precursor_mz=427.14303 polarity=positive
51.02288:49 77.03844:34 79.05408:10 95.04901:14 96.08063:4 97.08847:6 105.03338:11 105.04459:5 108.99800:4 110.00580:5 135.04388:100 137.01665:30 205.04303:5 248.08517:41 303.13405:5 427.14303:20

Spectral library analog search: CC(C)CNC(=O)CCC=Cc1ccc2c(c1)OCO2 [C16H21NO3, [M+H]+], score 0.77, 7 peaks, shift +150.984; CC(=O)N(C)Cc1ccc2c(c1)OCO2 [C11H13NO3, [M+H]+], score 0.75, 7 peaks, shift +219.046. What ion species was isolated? [M+H]+. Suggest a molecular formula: C21H22N4O4S. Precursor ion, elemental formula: C21H23N4O4S+. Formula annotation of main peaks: 248.08517 C12H14N3OS+; 137.01665 C6H5N2S+; 135.04388 C8H7O2+; 77.03844 C6H5+; 51.02288 C4H3+. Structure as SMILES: c1ccc(-c2noc(C3CCN(CC(=O)NCc4ccc5c(c4)OCO5)CC3)n2)s1. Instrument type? Orbitrap ID-X, MSn scans merged into one pseudo-MS2. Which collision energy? stepped or merged NCE 20/30/40/60.
